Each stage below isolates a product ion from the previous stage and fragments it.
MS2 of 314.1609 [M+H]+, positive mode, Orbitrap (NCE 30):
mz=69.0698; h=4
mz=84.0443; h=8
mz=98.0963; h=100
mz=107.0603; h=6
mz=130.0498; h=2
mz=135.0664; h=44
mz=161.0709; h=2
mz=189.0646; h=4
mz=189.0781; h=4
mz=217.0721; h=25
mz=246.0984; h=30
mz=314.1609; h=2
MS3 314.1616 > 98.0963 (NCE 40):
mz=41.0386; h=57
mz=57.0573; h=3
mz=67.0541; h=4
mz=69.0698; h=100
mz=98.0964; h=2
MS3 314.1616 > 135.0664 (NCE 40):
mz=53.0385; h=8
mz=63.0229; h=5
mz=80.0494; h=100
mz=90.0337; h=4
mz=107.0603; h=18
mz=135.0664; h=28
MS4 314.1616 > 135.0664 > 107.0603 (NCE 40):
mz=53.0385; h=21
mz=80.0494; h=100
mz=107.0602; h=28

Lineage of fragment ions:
C16H20N5O2+ -(C10H8N4O2)-> C6H12N+
C16H20N5O2+ -(C10H13NO2)-> C6H7N4+ -(N2)-> C6H7N2+
Formula	C16H19N5O2
Smiles	O=C(Nc1ccc2n[nH]nc2c1)C1CC(=O)N(C2CCCC2)C1
